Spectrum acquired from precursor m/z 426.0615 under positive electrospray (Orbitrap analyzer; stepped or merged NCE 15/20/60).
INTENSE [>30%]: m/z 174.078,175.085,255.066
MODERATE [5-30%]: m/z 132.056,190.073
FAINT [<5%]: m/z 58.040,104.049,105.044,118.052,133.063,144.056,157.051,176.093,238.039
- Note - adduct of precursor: [M+H]+
- What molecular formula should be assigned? C15H13F2N7O2S2
- Annotated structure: Nc1nc(Nc2ccc(S(N)(=O)=O)cc2)nn1C(=S)Nc1c(F)cccc1F
- Structure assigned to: Cdk1/2 Inhibitor III
